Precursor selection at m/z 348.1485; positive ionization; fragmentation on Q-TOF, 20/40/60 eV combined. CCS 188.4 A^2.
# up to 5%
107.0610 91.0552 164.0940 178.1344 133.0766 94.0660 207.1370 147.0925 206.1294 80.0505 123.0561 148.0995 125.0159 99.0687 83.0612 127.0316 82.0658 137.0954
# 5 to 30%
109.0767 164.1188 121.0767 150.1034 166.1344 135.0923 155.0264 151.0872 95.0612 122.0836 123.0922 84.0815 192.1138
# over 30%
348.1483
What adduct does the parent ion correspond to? [M+H]+
Assigned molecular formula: C18H22ClN3O2
Inferred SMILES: Cc1ccc(Cl)c(OCC(=O)N2CCC(c3cnn(C)c3)CC2)c1
Name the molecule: 2-(2-chloro-5-methylphenoxy)-1-[4-(1-methyl-1H-pyrazol-4-yl)piperidin-1-yl]ethan-1-one
